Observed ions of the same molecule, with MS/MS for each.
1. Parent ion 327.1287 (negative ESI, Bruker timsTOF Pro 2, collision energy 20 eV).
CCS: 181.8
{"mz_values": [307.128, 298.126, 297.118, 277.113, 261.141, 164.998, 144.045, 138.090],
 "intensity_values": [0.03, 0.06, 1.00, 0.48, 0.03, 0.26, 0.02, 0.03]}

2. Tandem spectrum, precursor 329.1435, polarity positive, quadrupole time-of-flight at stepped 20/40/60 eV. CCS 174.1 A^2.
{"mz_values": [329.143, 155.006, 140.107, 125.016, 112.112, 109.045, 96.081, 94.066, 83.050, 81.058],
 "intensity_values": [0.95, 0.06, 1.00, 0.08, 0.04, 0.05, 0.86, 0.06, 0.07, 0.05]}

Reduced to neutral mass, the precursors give 328.1360 from 327.1287 as [M-H]-; 328.1362 from 329.1435 as [M+H]+.
{"formula": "C16H22ClFN2O2", "fragments": "from the [M+H]+ precursor, 155.006 C8H5ClF+, 140.107 C8H14NO+, 125.016 C7H6Cl+, 96.081 C6H10N+, 83.050 C5H7O+", "smiles": "CN1CCC(CC(=O)NC(CO)c2cccc(Cl)c2F)CC1"}
